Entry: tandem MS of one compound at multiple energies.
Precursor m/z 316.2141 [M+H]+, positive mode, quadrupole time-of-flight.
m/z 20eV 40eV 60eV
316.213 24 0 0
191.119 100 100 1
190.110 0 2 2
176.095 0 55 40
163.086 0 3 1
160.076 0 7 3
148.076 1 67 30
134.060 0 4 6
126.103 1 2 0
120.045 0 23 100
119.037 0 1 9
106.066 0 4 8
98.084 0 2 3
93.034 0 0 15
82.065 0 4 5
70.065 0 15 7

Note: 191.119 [C11H15N2O+] is the top peak at low CE, replaced by 120.045 [C7H6NO+] once the energy is high.
Composition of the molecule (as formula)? C17H25N5O. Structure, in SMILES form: C(C)Cn1c(C)nnc1CN1CCN(c2ccccc2O)CC1.
